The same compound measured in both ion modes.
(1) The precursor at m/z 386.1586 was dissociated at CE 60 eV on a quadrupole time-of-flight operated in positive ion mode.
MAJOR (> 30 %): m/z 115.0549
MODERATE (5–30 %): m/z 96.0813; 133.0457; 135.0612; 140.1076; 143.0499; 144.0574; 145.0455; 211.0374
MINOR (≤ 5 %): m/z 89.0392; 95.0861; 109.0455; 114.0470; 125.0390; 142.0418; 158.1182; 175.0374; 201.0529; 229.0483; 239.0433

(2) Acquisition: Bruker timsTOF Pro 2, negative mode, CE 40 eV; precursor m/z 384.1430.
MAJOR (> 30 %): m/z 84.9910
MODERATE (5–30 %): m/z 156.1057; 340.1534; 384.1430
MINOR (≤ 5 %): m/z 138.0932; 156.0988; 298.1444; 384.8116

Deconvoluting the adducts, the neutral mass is 385.1513 from 386.1586 as [M+H]+; 385.1503 from 384.1430 as [M-H]-.
{"formula": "C19H22F3NO4", "fragments": "from the [M+H]+ precursor, 211.0374 C11H6F3O+, 145.0455 C7H7F2O+, 144.0574 C10H8O+, 140.1076 C8H14NO+, 96.0813 C6H10N+", "name": "3-(1-{2-[2-(trifluoromethoxy)phenyl]cyclopropanecarbonyl}piperidin-3-yl)propanoic acid", "smiles": "O=C(O)CCC1CCCN(C(=O)C2CC2c2ccccc2OC(F)(F)F)C1"}
